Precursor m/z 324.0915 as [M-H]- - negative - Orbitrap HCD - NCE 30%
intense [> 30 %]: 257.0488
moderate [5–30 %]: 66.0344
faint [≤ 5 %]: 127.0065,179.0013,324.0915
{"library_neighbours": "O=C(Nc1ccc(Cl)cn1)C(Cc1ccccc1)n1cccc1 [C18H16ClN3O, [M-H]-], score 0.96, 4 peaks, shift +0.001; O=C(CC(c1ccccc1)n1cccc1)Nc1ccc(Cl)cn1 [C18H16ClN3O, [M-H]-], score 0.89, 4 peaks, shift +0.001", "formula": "C18H16ClN3O", "precursor_ion": "C18H15ClN3O-", "fragments": "257.0488 C14H10ClN2O-, 127.0065 C5H4ClN2-, 66.0344 C4H4N-", "groups": "amide; benzene ring; pyridine; aryl chloride", "smiles": "O=C(Nc1ccc(Cl)nc1)C(Cc1ccccc1)n1cccc1"}
